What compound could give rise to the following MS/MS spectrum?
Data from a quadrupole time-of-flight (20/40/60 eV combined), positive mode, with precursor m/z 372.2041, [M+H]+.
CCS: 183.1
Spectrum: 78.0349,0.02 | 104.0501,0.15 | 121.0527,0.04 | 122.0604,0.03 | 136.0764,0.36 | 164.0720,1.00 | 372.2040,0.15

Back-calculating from [M+H]+, 372.2041 - 1.0073 yields a neutral mass of 371.1968 Da.
Formula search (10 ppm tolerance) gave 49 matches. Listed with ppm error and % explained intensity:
C16H26FN5O4 -0.2 ppm, 100%
C17H30N3O4P -1.5 ppm, 100%
C18H30ClN3O3 -2.0 ppm, 100%
C19H25N5O3 +2.9 ppm, 100%
C18H29NO7 +6.5 ppm, 100%
C19H25N5O3 or C18H29NO7? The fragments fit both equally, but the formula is C19H25N5O3 (+2.9 ppm, RDBE 10).
Fragments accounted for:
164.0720 C9H10NO2+, loss of C10H16N4O
136.0764 C8H10NO+, loss of C11H16N4O2
122.0604 C7H8NO+, loss of C12H18N4O2
121.0527 C5H5N4+, loss of C14H21NO3
104.0501 C7H6N+, loss of C12H20N4O3
Output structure COc1cccc(CCC(=O)N2CCC(C3CC3)C2c2n[nH]c(=O)n2C)n1, formula C19H25N5O3.
